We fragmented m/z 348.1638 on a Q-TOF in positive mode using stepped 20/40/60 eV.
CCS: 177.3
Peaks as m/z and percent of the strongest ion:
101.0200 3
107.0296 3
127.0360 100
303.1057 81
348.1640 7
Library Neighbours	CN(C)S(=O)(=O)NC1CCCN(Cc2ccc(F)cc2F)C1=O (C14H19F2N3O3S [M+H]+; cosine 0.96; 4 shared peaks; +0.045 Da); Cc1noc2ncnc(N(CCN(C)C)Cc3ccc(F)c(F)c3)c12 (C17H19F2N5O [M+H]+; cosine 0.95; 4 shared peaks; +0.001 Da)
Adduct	[M+H]+
Formula	C17H19F2N5O
Rdbe	10
Smiles	Cc1noc2ncnc(N(CCN(C)C)Cc3ccc(F)cc3F)c12
Name	N-[(2,4-difluorophenyl)methyl]-N-[2-(dimethylamino)ethyl]-3-methyl-[1,2]oxazolo[5,4-d]pyrimidin-4-amine
